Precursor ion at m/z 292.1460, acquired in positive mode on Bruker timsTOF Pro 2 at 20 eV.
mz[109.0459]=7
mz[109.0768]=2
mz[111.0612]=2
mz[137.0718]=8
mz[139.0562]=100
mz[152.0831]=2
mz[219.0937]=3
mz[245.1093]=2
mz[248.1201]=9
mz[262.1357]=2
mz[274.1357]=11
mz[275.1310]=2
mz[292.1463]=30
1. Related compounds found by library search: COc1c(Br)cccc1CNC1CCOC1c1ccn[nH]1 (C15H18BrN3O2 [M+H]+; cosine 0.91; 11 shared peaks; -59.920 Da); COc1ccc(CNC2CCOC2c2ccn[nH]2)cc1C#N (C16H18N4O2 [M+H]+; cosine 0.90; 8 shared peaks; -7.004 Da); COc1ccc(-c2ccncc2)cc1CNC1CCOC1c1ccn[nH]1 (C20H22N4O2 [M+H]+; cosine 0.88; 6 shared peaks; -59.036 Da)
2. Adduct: [M+H]+
3. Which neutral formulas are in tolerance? C15H18FN3O2 (+1.4 ppm), C13H23FNO3P (-4.2 ppm), C10H21N5O3S (+7.6 ppm); 18 CHNOPSFCl formulas within 10 ppm
4. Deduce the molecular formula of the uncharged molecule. C15H18FN3O2
5. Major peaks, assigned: 274.1357 C15H17FN3O+, 248.1201 C13H15FN3O+, 139.0562 C8H8FO+, 109.0459 C7H6F+
6. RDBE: 8
7. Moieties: methoxy; secondary amine; benzene ring; pyrazole; aryl fluoride
8. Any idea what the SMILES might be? COc1ccc(F)cc1CNC1CCOC1c1ccn[nH]1
